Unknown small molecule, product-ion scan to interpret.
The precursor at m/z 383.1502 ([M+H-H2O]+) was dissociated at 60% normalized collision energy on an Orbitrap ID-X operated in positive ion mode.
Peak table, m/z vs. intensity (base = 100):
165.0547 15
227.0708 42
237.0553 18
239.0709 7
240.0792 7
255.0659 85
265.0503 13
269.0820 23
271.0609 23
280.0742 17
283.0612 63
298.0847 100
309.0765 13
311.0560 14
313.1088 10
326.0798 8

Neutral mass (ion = [M+H-H2O]+): 383.1502 + 17.0033 = 400.1535 Da.
We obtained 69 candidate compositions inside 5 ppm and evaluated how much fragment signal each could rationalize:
C15H24N6O5S +1.5 ppm, 76%
C13H26FN4O7P +2.9 ppm, 73%
C22H24O7 +3.2 ppm, 100%
Given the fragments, C22H24O7 is the most plausible formula (+3.2 ppm; RDBE 11).
Annotated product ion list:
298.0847 C17H14O5+, loss of C5H9O
283.0612 C16H11O5+, loss of C6H12O
280.0742 C17H12O4+, loss of C5H11O2
271.0609 C15H11O5+, loss of C7H12O
269.0820 C16H13O4+, loss of C6H10O2
255.0659 C15H11O4+, loss of C7H12O2
237.0553 C15H9O3+, loss of C7H14O3
227.0708 C14H11O3+, loss of C8H12O3
165.0547 C9H9O3+, loss of C13H14O3
Biosynthetic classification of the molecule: Shikimates and Phenylpropanoids / Lignans
Source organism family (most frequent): Schisandraceae
So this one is Heteroclitin G, C22H24O7, with SMILES COC1=C(OC)C(=O)C23C(=C1)CC(C)C2(C)C(O)c1cc2c(c(OC)c13)OCO2.
